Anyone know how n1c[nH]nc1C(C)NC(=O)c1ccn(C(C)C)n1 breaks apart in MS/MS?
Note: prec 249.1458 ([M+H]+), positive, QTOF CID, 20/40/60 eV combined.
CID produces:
95.0245;999 "C4H3N2O+"
96.0562;391 "C4H6N3+"
136.0876;21 "C7H10N3+"
137.0718;998 "C7H9N2O+"
154.0980;164 "C7H12N3O+"
231.1367;33 "C11H15N6+"
249.1466;214 "C11H17N6O+"
Ion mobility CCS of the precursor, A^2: 159.3
